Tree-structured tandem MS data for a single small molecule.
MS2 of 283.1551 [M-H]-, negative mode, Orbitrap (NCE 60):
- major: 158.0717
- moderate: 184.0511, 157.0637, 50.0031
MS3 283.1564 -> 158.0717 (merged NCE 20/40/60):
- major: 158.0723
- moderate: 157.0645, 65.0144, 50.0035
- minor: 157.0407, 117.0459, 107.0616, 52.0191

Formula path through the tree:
C16H19N4O- -(C7H11NO)-> C9H8N3-
Molecular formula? C16H20N4O. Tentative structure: O=C(CCC1CCNC1)Nc1ccc(-n2cccn2)cc1.
